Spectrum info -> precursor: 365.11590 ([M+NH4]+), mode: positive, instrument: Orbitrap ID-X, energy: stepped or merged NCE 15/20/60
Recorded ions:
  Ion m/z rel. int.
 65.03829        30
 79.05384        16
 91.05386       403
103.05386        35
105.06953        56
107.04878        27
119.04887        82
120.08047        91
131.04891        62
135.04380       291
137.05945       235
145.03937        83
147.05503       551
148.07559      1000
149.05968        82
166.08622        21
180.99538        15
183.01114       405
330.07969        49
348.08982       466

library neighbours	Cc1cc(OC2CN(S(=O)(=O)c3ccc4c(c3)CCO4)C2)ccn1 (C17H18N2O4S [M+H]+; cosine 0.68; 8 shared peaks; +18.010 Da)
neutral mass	347.0827
formula	C17H17NO5S
smiles	O=C(O)c1cccc(CCNS(=O)(=O)c2ccc3c(c2)CCO3)c1
